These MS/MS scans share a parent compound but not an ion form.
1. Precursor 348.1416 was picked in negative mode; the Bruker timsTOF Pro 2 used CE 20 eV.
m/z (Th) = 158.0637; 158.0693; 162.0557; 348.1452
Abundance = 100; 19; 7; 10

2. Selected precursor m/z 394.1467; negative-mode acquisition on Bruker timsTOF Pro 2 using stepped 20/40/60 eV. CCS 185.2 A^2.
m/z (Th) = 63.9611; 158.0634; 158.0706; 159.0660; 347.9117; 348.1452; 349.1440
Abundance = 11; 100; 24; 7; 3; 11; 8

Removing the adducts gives 349.1489 from 348.1416 as [M-H]-, 349.1485 from 394.1467 as [M+HCOO]-.
Q: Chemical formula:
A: C14H27N3O3S2
Q: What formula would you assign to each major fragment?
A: from the [M-H]- precursor, 158.0637 C7H12NOS-
Q: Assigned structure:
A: N1(S(=O)(=O)N2CCCC(C)C2)CSCC1C(=O)NC(C)(C)C
